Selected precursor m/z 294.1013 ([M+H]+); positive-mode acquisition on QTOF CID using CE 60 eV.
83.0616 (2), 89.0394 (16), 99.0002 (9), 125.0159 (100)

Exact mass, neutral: 293.0931
Which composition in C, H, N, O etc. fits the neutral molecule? C14H16ClN3O2
Proposed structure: COCCn1cc(NC(=O)Cc2ccccc2Cl)cn1
